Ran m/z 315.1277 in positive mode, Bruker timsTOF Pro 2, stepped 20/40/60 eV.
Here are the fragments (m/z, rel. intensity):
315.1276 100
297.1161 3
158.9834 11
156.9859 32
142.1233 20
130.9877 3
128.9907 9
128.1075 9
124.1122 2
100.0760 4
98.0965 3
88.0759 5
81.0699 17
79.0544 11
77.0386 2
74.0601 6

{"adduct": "[M+H]+", "neutral_mass": "314.1197", "formula": "C15H20ClFN2O2", "groups": "amide; alcohol; tertiary amine; benzene ring; piperidine; aryl fluoride; aryl chloride", "smiles": "O=C(NCC1CCCCN1CCO)c1cccc(Cl)c1F", "name": "3-chloro-2-fluoro-N-{[1-(2-hydroxyethyl)piperidin-2-yl]methyl}benzamide"}
